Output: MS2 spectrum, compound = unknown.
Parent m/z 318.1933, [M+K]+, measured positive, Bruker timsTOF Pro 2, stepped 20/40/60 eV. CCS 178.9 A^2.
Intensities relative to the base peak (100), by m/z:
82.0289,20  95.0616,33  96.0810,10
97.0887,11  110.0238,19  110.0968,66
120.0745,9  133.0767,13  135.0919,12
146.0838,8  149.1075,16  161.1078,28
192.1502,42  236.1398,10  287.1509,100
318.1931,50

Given [M+K]+, one obtains M = 318.1933 - 38.9632 = 279.2301 Da.
Mass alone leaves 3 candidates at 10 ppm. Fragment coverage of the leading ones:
C9H26FN9 +2.2 ppm, 50%
C16H29N3O -3.3 ppm, 85%
C13H30FN3O2 -7.4 ppm, 33%
Assigned: C16H29N3O; ppm error -3.3; rings + double bonds 4.
So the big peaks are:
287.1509 C15H24KN2O+, loss of methylamine (CH5N)
192.1502 C11H18N3+, loss of C5H11KO
161.1078 C10H13N2+, loss of C6H16KNO
149.1075 C9H13N2+, loss of C7H16KNO
133.0767 C8H9N2+, loss of C8H20KNO
110.0968 C7H12N+, loss of C9H17KN2O
110.0238 C3H7KN2+, loss of C13H22NO
95.0616 C5H7N2+, loss of C11H22KNO
82.0289 C4H4NO+, loss of C12H25KN2
Formula C16H29N3O - structure CNC(=O)CN1CCC(NC2CCC3CCC2C3)CC1.
